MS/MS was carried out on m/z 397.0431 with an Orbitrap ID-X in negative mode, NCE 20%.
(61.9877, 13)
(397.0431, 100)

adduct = [M-H]-
formula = C17H16ClFN2O4S
precursor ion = C17H15ClFN2O4S-
smiles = COCC(=O)N1CCc2c(NS(=O)(=O)c3cc(F)ccc3Cl)cccc21
